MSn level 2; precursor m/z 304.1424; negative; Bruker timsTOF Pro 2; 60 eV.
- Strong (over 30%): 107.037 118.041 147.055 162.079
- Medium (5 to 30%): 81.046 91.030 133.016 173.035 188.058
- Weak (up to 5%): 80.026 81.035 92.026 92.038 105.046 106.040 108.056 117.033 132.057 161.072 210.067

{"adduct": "[M-H]-", "formula": "C14H19N5O3", "smiles": "c1(-c2nccn2C)cc(NC(=O)CCCCC(=O)OC)[nH]n1"}
